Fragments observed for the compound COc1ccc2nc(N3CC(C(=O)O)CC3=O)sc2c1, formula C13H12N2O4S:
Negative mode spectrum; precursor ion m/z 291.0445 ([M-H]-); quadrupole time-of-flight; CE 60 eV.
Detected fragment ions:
108.9734: 3, 130.0192: 3, 135.0032: 3, 135.9861: 100, 162.9967: 77, 164.0045: 45, 190.9923: 16
Ion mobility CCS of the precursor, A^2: 172.7
